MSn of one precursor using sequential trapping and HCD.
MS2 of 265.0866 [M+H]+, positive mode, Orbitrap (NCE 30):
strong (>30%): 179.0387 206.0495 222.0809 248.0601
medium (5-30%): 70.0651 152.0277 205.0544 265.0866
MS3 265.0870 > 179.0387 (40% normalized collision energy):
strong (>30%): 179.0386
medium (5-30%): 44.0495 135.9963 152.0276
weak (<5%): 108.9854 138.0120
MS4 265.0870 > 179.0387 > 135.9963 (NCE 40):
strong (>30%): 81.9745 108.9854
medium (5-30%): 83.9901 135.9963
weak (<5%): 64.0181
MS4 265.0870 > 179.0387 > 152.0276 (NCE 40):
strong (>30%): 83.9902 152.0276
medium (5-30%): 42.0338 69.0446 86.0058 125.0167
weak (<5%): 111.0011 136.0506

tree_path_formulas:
C10H13N6OS+ -(C3H6N2O)-> C7H7N4S+ -(C2H5N)-> C5H2N3S+
C10H13N6OS+ -(C3H6N2O)-> C7H7N4S+ -(CHN)-> C6H6N3S+
Question: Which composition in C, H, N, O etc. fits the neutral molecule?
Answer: C10H12N6OS
Question: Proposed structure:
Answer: C(N)(=O)N1CCN(c2ncnc3scnc23)CC1
